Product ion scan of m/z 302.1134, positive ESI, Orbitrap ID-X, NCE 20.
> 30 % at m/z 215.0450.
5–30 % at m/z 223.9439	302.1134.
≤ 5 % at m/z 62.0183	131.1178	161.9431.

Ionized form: [M+H]+
Anyone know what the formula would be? C13H17F2N3OS
Putative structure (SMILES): Fc1cc(F)cc(NC(=S)NCCN2CCOCC2)c1
